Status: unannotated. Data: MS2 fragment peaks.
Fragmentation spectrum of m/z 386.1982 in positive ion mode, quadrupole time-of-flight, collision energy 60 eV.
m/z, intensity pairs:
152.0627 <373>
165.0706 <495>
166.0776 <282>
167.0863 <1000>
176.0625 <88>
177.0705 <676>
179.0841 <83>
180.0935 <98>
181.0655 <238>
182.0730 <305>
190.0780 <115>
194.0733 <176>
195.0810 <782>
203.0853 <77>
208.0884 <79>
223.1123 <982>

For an [M+H]+ ion, the uncharged species has mass 386.1982 - 1.0073 = 385.1909 Da.
Of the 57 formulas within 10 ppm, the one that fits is C23H23N5O (+1.7 ppm, RDBE 15).
Fragment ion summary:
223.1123 C16H15O+, loss of C7H9N5
195.0810 C14H11O+, loss of C9H13N5
177.0705 C14H9+, loss of C9H15N5O
167.0863 C13H11+, loss of C10H13N5O
166.0776 C13H10+, loss of C10H14N5O
165.0706 C13H9+, loss of C10H15N5O
152.0627 C12H8+, loss of C11H16N5O
Annotation: CCn1cnc2c(NC(c3ccccc3)c3ccc4c(c3)CCCO4)ncnc21, C23H23N5O
